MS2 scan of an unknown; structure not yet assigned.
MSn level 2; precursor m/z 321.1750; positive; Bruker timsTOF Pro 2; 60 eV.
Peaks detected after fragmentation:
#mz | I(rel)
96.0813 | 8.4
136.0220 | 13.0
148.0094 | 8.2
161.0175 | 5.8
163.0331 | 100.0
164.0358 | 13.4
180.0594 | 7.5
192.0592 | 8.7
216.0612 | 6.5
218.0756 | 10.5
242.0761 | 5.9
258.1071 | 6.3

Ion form [M+H]+; neutral M computed as 321.1750 - 1.0073 = 320.1677.
Of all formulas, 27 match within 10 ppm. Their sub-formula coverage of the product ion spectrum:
C10H23F3N4O4 +1.8 ppm, 67%
C16H24N4OS +2.0 ppm, 90%
C15H26ClFN2O2 +3.2 ppm, 84%
C14H26FN2O3P +3.8 ppm, 84%
Highest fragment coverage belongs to C16H24N4OS, which deviates by +2.0 ppm and has RDBE 7.
My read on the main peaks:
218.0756 C11H12N3S+, loss of C5H13NO
192.0592 C9H10N3S+, loss of C7H15NO
163.0331 C8H7N2S+, loss of C8H18N2O
148.0094 C7H4N2S+, loss of C9H21N2O
96.0813 C6H10N+, loss of C10H15N3OS
Pieces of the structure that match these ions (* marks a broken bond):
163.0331 *c1ncnc2sc(C)c(C)c12
Identification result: 3-[(dimethylamino)methyl]-1-{5,6-dimethylthieno[2,3-d]pyrimidin-4-yl}piperidin-3-ol (C16H24N4OS) with SMILES N1(c2ncnc3sc(C)c(C)c23)CCCC(O)(CN(C)C)C1.
Without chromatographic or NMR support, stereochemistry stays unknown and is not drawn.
